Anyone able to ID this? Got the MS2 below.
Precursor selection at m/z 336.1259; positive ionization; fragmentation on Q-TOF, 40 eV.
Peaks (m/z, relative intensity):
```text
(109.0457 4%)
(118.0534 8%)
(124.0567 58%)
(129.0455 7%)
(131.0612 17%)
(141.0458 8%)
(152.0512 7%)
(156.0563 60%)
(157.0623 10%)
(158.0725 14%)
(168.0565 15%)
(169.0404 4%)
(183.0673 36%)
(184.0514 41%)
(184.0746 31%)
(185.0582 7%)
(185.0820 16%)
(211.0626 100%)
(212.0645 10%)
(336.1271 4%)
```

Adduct [M+H]+ -> M = 336.1259 - 1.0073 = 335.1186 Da
Elemental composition C18H14FN5O (+1.1 ppm, RDBE 14), picked from 58 formulas within 10 ppm.
Can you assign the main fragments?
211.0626 C11H7N4O+, loss of C7H8FN
185.0820 C10H9N4+, loss of C8H6FNO
184.0514 C10H6N3O+, loss of C8H9FN2
169.0404 C10H5N2O+, loss of C8H10FN3
152.0512 C8H7FNO+, loss of C10H8N4
124.0567 C7H7FN+, loss of C11H8N4O
109.0457 C7H6F+, loss of C11H9N5O; fluorobenzyl
These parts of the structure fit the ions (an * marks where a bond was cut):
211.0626 *C(=O)c1ccc(-n2ncc(C#N)c2N)cc1
185.0820 *c1ccc(-n2ncc(C#N)c2N)cc1
184.0514 *C(=O)c1ccc(-n2ncc(*)c2N)cc1
152.0512 *C(=O)Nc1ccc(F)cc1C
Solution: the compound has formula C18H14FN5O and SMILES c1cc(-n2ncc(C#N)c2N)ccc1C(=O)Nc1ccc(F)cc1C.
